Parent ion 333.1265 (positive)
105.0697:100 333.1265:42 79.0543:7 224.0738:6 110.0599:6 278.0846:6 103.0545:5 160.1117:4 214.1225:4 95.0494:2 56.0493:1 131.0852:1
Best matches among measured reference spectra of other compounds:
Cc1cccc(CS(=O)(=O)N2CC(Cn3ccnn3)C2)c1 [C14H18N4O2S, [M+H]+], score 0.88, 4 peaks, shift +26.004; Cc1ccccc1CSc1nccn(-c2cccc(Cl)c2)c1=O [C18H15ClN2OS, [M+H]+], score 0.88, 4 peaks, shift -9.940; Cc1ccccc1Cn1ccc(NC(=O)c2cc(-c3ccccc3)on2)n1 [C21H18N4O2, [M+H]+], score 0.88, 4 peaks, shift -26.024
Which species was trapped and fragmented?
[M+H]+
Enter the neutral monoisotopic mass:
332.1195
What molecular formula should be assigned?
C17H20N2O3S
Connectivity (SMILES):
Cc1cc(OC2CN(S(=O)(=O)CCc3ccccc3)C2)ccn1
MS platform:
Orbitrap ID-X
CE:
stepped or merged NCE 20/30/60
